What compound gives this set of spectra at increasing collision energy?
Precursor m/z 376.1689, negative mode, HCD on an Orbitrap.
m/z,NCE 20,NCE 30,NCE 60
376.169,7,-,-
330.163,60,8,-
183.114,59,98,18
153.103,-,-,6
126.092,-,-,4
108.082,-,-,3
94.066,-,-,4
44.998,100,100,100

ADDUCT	[M+HCOO]-
FRAGMENTS	330.163 C15H22F2N3O3-, 183.114 C9H15N2O2-
FORMULA	C15H23F2N3O3
SMILES	C(=O)(NC1CCC(F)(F)C1)N1CC2COCCC2(C(=O)NC)C1
NAME	rac-(3aR,7aR)-N2-(3,3-difluorocyclopentyl)-N7a-methyl-octahydropyrano[3,4-c]pyrrole-2,7a-dicarboxamide
